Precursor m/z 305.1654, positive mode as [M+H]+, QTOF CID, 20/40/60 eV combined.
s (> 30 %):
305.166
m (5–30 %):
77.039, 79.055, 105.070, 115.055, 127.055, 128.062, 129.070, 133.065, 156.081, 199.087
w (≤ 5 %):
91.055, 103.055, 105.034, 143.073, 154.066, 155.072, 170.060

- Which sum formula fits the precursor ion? C20H21N2O+
- Interpreted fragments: 199.087 C12H11N2O+; 156.081 C11H10N+; 133.065 C9H9O+; 129.070 C10H9+; 128.062 C10H8+; 127.055 C10H7+; 115.055 C9H7+; 105.070 C8H9+
- Which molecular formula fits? C20H20N2O
- double_bond_equivalents: 12
- What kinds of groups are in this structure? amide; nitrile; benzene ring; pyrrolidine
- Can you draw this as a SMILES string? Cc1cccc(C(=O)N2CC(C#N)C(c3ccccc3)C2)c1C
- Chemical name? (3S,4R)-1-(2,3-dimethylbenzoyl)-4-phenylpyrrolidine-3-carbonitrile
